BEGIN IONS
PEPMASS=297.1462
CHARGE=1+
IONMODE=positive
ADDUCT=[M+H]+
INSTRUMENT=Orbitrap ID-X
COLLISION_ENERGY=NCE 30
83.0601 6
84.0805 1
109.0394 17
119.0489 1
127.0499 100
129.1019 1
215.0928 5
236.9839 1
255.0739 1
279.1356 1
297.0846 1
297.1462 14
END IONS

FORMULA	C15H16N6O
FRAGMENTS	215.0928 C11H11N4O+; 109.0394 C5H5N2O+; 83.0601 C4H7N2+
SMILES	Cc1cc(C)n(-c2ccc(NC(=O)c3cn(C)cn3)cn2)n1
